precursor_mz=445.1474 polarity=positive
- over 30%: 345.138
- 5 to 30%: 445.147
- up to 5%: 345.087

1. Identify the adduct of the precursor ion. [M+H]+
2. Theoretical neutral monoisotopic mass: 444.1402
3. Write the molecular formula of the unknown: C20H24N6O2S2
4. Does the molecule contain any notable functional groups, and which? amide, thioether, benzene ring, thiazole
5. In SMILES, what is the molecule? Cc1cccc(C(=O)NC(c2nnc(SCC(=O)Nc3nccs3)n2C)C(C)C)c1
6. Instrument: Orbitrap ID-X
7. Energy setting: NCE 15%
